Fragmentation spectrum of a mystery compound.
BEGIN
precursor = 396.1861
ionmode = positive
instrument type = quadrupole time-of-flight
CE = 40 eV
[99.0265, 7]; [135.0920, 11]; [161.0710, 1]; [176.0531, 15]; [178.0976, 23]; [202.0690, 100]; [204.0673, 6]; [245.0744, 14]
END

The [M+H]+ assignment implies a neutral mass of 396.1861 - 1.0073 = 395.1788 Da.
Accurate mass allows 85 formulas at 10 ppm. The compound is C21H25N5OS (+2.1 ppm, 12 rings plus double bonds).
Fragment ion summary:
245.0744 C13H13N2OS+, loss of C8H13N3
202.0690 C12H12NS+, loss of C9H14N4O
178.0976 C9H12N3O+, loss of C12H14N2S
176.0531 C10H10NS+, loss of C11H16N4O
135.0920 C8H11N2+, loss of C13H15N3OS
Fragment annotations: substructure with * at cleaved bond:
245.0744 *C(=O)NC(C)c1sc(-c2ccccc2)nc1C
202.0690 *C(C)c1sc(-c2ccccc2)nc1C
178.0976 *C(=O)N1CCC(c2ccn[nH]2)CC1
176.0531 *c1sc(-c2ccccc2)nc1C
Note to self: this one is Cc1nc(-c2ccccc2)sc1C(C)NC(=O)N1CCC(c2ccn[nH]2)CC1, C21H25N5OS.
Some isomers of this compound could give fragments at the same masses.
